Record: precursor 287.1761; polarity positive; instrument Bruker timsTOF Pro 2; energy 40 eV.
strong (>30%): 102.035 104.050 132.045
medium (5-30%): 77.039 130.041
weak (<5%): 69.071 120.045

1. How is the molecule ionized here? [M+H]+
2. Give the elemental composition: C17H22N2O2
3. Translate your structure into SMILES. C1CCCCCC(NC(=O)COc2cccc(C#N)c2)C1
